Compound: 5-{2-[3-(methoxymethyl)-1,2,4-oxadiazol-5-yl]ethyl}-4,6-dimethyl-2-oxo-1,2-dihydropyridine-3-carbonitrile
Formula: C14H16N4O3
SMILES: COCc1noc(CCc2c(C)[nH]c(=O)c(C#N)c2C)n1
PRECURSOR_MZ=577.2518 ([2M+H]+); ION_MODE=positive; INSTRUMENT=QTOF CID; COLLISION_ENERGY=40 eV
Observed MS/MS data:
mass: [161.0720, 175.0868, 203.0807, 259.1184, 289.1296]
intensity: [453, 105, 53, 92, 1000]
CCS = 221.8
